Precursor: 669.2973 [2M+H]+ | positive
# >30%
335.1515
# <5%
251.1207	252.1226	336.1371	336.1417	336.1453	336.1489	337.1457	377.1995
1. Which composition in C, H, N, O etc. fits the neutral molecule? C16H19FN4O3
2. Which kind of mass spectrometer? Bruker timsTOF Pro 2
3. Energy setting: 20 eV
